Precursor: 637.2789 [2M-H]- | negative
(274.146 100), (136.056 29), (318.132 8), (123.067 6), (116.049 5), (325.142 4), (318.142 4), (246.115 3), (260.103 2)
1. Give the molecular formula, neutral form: C15H18FN5O2
2. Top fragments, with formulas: 136.056 C8H7FN-, 123.067 C5H7N4-, 116.049 C8H6N-
3. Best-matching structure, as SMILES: Cn1cnnc1N1CCN(C(C(=O)O)c2ccccc2F)CC1
4. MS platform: Bruker timsTOF Pro 2
5. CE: stepped 20/40/60 eV
6. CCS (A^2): 262.3
